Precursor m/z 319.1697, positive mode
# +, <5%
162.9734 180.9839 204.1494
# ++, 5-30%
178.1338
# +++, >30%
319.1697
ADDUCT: [M+H]+
CANDIDATE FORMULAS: C15H22N6S (-0.8 ppm), C9H21F3N6O3 (-0.9 ppm), C22H22O2 (+1.4 ppm), C19H23FO3 (-2.2 ppm), C11H25ClF2N4O2 (-3.1 ppm); 15 CHNOPSFCl formulas within 5 ppm
FORMULA: C15H22N6S
PRECURSOR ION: C15H23N6S+
FRAGMENTS: 178.1338 C10H16N3+
SMILES: C1CN(c2ccc(C(C)(C)C)nn2)CCN1c1nnc(C)s1
INSTRUMENT: Orbitrap ID-X
COLLISION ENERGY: NCE 20%
